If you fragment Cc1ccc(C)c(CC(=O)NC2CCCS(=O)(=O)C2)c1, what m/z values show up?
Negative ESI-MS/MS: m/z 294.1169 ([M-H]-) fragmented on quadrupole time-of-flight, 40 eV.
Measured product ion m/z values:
[63.9629] 0.20 O2S-;
[78.9857] 0.86 CH3O2S-;
[93.0015] 1.00 C2H5O2S-;
[110.0623] 0.09 C6H8NO-;
[119.0852] 0.63 C9H11-;
[149.0431] 0.12;
[174.0241] 0.13 C6H8NO3S-
CCS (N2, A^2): 173.9
